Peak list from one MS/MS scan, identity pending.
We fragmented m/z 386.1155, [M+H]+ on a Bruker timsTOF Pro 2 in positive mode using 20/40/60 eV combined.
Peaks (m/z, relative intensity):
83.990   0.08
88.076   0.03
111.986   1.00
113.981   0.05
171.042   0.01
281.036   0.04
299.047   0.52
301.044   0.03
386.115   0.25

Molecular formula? C17H18F3N3O2S
Canonical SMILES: c1cc(C(F)(F)F)ccc1C(CNC(=O)c1cscn1)N1CCOCC1
